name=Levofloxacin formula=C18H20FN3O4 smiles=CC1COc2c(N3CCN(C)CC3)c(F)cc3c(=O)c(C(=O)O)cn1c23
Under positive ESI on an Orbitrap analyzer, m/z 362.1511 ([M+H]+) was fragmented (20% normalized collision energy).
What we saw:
261.103 7 C14H14FN2O2+
318.161 100 C17H21FN3O2+
362.151 80 C18H21FN3O4+
